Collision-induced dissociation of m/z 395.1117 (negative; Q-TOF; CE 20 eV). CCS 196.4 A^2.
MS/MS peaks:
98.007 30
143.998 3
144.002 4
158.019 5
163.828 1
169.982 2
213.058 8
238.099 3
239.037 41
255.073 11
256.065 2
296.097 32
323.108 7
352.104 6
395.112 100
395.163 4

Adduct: [M-H]-
Neutral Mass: 396.1187
Precursor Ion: C18H21ClFN4OS-
Fragments: 296.097 C14H16ClFN3O-; 158.019 C7H6ClFN-; 98.007 C4H4NS-
Formula: C18H22ClFN4OS
Rdbe: 9
Groups: aniline nitrogen; urea; benzene ring; pyrrolidine; thiazole; aryl fluoride; aryl chloride
Smiles: N(C(=O)NC1CCN(c2ccc(Cl)c(F)c2)C1)C(C)(C)c1ncc(C)s1
